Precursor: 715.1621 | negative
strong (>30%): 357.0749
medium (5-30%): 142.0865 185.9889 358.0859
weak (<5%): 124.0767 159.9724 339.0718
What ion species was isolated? [2M-H]-
Predicted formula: C16H20Cl2N2O3
Fragment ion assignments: 185.9889 C8H6Cl2N-; 159.9724 C6H4Cl2N-; 142.0865 C7H12NO2-; 124.0767 C7H10NO-
Q: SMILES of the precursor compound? CC(Nc1ccc(Cl)cc1Cl)C(=O)NC1CCC(C(=O)O)CC1
Instrument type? Bruker timsTOF Pro 2
Energy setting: 60 eV
CCS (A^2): 269.0
